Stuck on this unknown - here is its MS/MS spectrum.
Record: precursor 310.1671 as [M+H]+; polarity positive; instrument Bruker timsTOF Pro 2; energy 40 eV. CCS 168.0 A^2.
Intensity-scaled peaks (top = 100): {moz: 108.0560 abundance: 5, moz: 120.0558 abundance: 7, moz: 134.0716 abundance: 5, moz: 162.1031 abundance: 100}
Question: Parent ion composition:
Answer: C17H20N5O+
Question: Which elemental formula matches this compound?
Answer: C17H19N5O
Question: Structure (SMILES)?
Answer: CN(CC1CCCN1c1cccnn1)c1nc2ccccc2o1
